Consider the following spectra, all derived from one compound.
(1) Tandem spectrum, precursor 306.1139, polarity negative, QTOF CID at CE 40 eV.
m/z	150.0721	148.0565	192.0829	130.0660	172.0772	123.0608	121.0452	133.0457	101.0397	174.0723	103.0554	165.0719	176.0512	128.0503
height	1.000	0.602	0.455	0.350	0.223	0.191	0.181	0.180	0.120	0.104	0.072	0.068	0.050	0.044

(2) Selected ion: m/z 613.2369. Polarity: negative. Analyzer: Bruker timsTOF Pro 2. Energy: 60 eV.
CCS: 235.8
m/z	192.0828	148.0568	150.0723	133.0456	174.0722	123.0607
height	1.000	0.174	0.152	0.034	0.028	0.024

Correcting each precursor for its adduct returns 307.1212 from 306.1139 as [M-H]-; 307.1221 from 613.2369 as [2M-H]-.
{"formula": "C16H18FNO4", "fragments": "from the [2M-H]- precursor, 192.0828 C11H11FNO-; 150.0723 C9H9FN-; 148.0568 C9H7FN-; 133.0456 C9H6F-", "smiles": "O=C(O)c1cc2c(cc1F)CCN(C(=O)CC1(O)CCC1)C2"}
